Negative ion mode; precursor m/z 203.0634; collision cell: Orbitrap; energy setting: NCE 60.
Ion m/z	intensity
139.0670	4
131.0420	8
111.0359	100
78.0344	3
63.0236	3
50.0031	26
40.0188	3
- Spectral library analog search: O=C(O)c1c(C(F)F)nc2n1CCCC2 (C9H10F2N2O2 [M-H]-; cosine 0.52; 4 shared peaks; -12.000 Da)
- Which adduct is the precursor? [M-H]-
- Which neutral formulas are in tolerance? C13H13Cl (+0.5 ppm), C8H10F2N2O2 (-1.8 ppm), C11H9FN2O (+3.8 ppm), C9H14FO2P (-4.3 ppm)
- What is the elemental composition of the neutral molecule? C8H10F2N2O2
- Fragment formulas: 139.0670 C7H8FN2-; 131.0420 C5H5F2N2-; 111.0359 C5H4FN2-
- Predicted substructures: carboxylic acid; pyrazole
- Identify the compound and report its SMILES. Cc1cc(C(F)F)nn1C(C)C(=O)O
